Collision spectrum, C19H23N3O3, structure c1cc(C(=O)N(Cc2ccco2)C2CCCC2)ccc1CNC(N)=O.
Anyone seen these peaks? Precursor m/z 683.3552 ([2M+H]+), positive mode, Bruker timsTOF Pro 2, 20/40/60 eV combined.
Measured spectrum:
81.0342 11% = C5H5O+, 160.0412 3% = C9H6NO2+, 177.0660 40% = C9H9N2O2+, 342.1815 100% = C19H24N3O3+
Collision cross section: 257.1
